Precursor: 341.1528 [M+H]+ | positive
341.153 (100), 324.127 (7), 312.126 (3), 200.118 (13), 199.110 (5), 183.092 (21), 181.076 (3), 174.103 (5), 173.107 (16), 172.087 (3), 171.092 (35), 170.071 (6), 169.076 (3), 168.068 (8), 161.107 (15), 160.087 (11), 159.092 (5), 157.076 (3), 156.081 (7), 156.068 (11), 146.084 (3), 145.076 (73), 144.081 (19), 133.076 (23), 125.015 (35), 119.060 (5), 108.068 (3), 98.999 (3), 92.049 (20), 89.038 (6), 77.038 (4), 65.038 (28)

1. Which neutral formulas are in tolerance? C19H21ClN4 (+0.1 ppm), C16H21F5O2 (-1.9 ppm), C16H22ClFN4O (-3.2 ppm), C17H20N6S (-4.4 ppm), C11H19F3N6O3 (-4.6 ppm); 30 CHNOPSFCl formulas within 5 ppm
2. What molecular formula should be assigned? C19H21ClN4
3. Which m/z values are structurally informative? 125.015 = chlorobenzyl
4. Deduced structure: Clc1cccc(CN=C2Nc3ccccc3NC23CCNCC3)c1
5. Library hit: Liproxstatin-1
6. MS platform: Orbitrap ID-X, MSn scans merged into one pseudo-MS2
7. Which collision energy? merged NCE 20/40/45/60
